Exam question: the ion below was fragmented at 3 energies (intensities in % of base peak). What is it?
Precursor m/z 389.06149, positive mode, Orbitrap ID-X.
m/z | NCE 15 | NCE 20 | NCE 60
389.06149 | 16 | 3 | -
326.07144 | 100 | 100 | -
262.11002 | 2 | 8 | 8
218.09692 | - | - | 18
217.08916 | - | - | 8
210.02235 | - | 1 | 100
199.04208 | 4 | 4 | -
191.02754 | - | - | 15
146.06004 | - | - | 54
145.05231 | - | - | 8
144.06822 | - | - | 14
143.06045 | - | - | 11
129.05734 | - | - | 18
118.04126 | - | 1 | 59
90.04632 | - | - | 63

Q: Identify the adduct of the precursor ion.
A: [M+H]+
Q: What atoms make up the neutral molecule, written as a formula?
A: C18H16N2O4S2
Q: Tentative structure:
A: C[S+]([O-])Cc1cccc(C(=O)NS(=O)(=O)c2cccc3ncccc23)c1
